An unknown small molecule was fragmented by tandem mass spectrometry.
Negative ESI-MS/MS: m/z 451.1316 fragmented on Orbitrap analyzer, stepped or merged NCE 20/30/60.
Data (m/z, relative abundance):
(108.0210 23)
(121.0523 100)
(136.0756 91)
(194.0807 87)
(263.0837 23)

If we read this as [M+HCOO]-, the neutral should be 451.1316 - 44.9982 = 406.1334 Da.
5 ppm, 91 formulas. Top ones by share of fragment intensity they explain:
C10H18F4N8O5 -0.6 ppm, 100%
C15H20F6N2O4 +1.7 ppm, 100%
C23H22N2O3S -4.2 ppm, 100%
Fragment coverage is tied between C23H22N2O3S and C10H18F4N8O5; the assignment is C23H22N2O3S (-4.2 ppm, RDBE 14).
Fragment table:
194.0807 C10H12NO3-, loss of C14H11NO2S
136.0756 C8H10NO-, loss of C16H13NO4S
108.0210 C6H4O2-, loss of C18H19N2O3S
Substructures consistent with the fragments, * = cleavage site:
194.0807 *N(C)C(=O)COc1ccc(OC)cc1
108.0210 *Oc1ccc(O*)cc1
It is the C23H22N2O3S compound drawn as COc1ccc(OCC(=O)N(C)C(c2cccs2)c2c[nH]c3ccccc23)cc1.
